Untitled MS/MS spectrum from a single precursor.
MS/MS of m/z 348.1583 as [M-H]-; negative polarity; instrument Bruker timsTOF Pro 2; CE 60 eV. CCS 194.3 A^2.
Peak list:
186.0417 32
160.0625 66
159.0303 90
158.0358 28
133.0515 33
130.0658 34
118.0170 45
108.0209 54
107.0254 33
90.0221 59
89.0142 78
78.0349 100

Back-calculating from [M-H]-, 348.1583 + 1.0073 yields a neutral mass of 349.1656 Da.
50 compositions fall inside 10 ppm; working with C18H19N7O (+1.3 ppm; RDBE 13).
Peak-by-peak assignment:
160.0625 C7H6N5-, loss of C11H12N2O
130.0658 C9H8N-, loss of C9H10N6O
90.0221 C5H2N2-, loss of C13H16N5O
89.0142 C5HN2-, loss of C13H17N5O
78.0349 C5H4N-, loss of C13H14N6O
Give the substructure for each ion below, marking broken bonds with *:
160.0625 *Nc1ccc(-n2nccn2)nc1
90.0221 *Nc1ccc(*)nc1
89.0142 *Nc1ccc(*)nc1
78.0349 *c1cccnc1
Note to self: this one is O=C(Nc1ccc(-n2nccn2)nc1)N1CCC(c2cccnc2)CC1, C18H19N7O.
